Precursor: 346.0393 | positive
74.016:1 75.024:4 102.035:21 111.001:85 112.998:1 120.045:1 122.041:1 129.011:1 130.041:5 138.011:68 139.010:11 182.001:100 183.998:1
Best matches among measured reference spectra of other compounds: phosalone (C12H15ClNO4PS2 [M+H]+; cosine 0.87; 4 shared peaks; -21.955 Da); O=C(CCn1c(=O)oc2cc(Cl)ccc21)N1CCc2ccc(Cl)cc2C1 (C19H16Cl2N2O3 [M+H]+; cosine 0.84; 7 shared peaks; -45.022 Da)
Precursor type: [M+H]+
Which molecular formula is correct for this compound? C16H9ClFN3O3
Give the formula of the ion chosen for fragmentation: C16H10ClFN3O3+
Structural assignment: O=c1oc2cc(Cl)ccc2n1Cc1nc(-c2ccc(F)cc2)no1
Which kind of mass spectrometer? Bruker timsTOF Pro 2
Energy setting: 40 eV
CCS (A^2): 176.5
